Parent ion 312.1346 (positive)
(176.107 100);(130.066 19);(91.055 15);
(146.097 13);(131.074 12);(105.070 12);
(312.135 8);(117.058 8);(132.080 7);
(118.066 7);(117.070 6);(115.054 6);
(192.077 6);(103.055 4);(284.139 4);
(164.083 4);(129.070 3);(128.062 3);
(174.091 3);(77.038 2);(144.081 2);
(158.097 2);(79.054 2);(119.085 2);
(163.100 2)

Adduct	[M+H]+
Candidate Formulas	C17H17N3O3 (+1.1 ppm), C12H18ClN7O (+3.8 ppm), C12H17F4N3O2 (+5.3 ppm); 37 CHNOPSFCl formulas within 10 ppm
Formula	C17H17N3O3
Diagnostic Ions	91.055 = benzyl/tropylium
Smiles	c1ccc(C2CN(Cc3nc(-c4ccoc4)no3)CCO2)cc1
Instrument	Bruker timsTOF Pro 2
Collision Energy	stepped 20/40/60 eV
Ccs	172.2
